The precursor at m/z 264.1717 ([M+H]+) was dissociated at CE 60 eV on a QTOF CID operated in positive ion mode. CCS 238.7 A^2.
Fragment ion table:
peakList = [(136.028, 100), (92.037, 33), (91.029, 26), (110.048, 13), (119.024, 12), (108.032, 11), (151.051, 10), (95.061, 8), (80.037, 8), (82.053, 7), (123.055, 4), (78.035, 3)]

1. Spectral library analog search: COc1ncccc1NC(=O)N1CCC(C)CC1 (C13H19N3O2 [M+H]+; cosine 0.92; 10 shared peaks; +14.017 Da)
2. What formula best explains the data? C14H21N3O2
3. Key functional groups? methoxy, urea, pyridine
4. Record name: 1-(2-methoxypyridin-3-yl)-3-methyl-3-[1-(1-methylcyclopropyl)ethyl]urea
5. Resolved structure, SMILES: COc1ncccc1NC(=O)N(C)C(C)C1(C)CC1
